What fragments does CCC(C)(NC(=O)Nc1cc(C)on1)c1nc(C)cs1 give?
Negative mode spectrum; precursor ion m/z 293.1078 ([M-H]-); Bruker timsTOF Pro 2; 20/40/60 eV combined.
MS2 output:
# tall (30-100%)
139.039 [C5H5N3O2-]
# medium (5-30%)
82.032 82.029 [C4H4NO-]
# short (0-5%)
293.112
